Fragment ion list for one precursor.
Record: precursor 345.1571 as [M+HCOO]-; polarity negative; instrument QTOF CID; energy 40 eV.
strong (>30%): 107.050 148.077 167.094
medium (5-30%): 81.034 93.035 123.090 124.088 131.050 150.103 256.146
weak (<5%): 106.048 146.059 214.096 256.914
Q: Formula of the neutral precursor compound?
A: C16H20N4O2
Q: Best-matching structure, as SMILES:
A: CCCn1cc(NC(=O)NC2COc3ccccc3C2)cn1
